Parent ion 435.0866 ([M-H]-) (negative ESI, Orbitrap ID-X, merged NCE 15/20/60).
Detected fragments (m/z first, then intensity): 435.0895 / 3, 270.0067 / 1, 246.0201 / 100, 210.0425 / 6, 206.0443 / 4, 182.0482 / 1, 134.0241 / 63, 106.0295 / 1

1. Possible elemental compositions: C22H17ClN4O4 (+0.1 ppm), C20H25Cl2F2O2P (+0.3 ppm), C15H27F2O6PS2 (-3.7 ppm), C13H25ClN2O10S (+4.7 ppm); 156 CHNOPSFCl formulas within 5 ppm
2. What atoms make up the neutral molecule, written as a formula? C22H17ClN4O4
3. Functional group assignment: amide, methoxy, benzene ring, pyridine, aryl chloride
4. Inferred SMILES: COc1ccc(-c2nnc(COc3ccc(NC(=O)c4cccnc4Cl)cc3)o2)cc1
5. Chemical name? 2-CHLORO-N-(4-{[5-(4-METHOXYPHENYL)-1,3,4-OXADIAZOL-2-YL]METHOXY}PHENYL)PYRIDINE-3-CARBOXAMIDE
